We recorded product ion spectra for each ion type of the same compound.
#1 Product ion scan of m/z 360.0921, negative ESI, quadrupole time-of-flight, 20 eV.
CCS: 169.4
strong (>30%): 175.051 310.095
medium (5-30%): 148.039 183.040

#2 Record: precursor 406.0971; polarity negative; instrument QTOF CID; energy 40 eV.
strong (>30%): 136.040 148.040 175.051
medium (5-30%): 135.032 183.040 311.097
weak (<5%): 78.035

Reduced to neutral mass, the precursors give 361.0994 from 360.0921 as [M-H]-; 361.0989 from 406.0971 as [M+HCOO]-.
Question: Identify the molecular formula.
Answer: C16H13F2N5O3
Question: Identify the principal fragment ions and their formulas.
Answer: from the [M+HCOO]- precursor, 148.040 C8H6NO2-; 136.040 C7H6NO2-
Question: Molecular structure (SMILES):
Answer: NC(=O)c1ccc(OCc2nnnn2-c2ccc(OC(F)F)cc2)cc1
Question: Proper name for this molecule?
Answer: 4-({1-[4-(difluoromethoxy)phenyl]-1H-1,2,3,4-tetrazol-5-yl}methoxy)benzamide
